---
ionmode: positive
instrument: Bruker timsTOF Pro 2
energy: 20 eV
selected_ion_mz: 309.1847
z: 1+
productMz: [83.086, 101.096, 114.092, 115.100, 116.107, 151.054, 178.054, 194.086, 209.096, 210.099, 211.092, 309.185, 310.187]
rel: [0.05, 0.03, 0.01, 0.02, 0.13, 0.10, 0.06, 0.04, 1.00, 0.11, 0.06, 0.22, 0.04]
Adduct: [M+H]+
Formula: C13H28N2O4S
Smiles: CC1CN(S(=O)(=O)N(C)C(CO)C(C)(C)C)C(C)CO1
